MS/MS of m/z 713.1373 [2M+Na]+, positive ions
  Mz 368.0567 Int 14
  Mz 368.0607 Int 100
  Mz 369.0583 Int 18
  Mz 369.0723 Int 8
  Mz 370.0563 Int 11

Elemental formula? C15H15N5OS2
Instrument: Bruker timsTOF Pro 2
Collision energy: 40 eV
Collision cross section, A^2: 251.8
